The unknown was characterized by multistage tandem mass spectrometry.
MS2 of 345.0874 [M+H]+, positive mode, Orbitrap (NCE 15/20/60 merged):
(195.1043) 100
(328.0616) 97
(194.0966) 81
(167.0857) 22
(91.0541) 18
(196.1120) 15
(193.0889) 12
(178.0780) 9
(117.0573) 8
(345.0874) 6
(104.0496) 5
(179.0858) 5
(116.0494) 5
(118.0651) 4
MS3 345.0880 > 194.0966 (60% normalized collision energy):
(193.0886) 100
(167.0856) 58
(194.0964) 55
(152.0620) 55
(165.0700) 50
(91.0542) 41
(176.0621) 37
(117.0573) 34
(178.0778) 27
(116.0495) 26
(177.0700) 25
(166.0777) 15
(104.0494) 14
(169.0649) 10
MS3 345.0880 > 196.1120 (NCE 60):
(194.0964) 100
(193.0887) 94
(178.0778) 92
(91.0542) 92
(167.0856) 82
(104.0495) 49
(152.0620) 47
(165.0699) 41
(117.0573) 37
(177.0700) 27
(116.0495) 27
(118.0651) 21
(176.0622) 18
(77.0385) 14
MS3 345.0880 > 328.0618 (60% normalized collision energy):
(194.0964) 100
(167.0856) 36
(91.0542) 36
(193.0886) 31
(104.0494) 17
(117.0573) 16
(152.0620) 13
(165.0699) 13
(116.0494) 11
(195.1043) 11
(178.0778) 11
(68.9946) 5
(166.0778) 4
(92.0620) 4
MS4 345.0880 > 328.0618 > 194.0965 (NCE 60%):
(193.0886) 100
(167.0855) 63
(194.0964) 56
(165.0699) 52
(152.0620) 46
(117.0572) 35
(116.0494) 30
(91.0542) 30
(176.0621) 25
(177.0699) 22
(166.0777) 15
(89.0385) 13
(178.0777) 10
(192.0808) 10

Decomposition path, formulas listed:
C15H16F3N2O2S+ -(CH4F3NO2S)-> C14H12N+
C15H16F3N2O2S+ -(CH2F3NO2S)-> C14H14N+
C15H16F3N2O2S+ -(H3N)-> C15H13F3NO2S+ -(CHF3O2S)-> C14H12N+
What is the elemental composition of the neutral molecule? C15H15F3N2O2S. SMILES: N(C(c1ccccc1)C(N)c1ccccc1)S(=O)(=O)C(F)(F)F.
